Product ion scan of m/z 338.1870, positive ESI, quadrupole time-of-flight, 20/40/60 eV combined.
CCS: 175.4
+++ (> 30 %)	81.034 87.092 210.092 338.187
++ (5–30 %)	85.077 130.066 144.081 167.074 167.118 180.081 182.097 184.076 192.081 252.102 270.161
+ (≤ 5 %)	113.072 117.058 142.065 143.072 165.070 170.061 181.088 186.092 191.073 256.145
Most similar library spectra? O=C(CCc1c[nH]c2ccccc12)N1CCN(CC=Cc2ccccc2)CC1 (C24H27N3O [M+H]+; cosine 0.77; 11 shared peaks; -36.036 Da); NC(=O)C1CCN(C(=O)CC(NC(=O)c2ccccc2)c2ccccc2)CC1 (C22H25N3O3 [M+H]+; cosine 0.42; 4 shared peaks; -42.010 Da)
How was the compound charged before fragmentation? [M+H]+
Which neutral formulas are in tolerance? C14H29Cl2N5 (-0.8 ppm), C20H23N3O2 (+2.1 ppm), C10H21F2N9O2 (+3.3 ppm), C16H29ClFNO3 (-6.8 ppm); 30 CHNOPSFCl formulas within 10 ppm
What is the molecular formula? C20H23N3O2
Major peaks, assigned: 210.092 C14H12NO+; 87.092 C4H11N2+; 81.034 C5H5O+
Elucidated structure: O=C(CCc1c[nH]c2ccccc12)N1CCN(Cc2ccco2)CC1
